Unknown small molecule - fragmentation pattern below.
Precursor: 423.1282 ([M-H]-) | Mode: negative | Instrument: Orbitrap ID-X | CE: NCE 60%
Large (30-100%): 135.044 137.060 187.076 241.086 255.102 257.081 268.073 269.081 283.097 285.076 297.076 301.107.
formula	C20H24O10
np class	Terpenoids; Triterpenoids
smiles	CC1=CC(=O)C(O)C2(C)C1CC1OC(=O)C(O)C3(O)C4(CO4)C(O)C4(O)OCC13C42
name	Pasakbumin b
